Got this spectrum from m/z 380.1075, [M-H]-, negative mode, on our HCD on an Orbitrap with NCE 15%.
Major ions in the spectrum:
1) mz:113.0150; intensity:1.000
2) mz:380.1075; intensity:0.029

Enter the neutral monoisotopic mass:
381.1159
Which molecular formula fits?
C17H20FN3O4S
What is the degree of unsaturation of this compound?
9
What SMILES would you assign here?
COc1cccc(S(=O)(=O)NC2CCC(Oc3ncc(F)cn3)CC2)c1
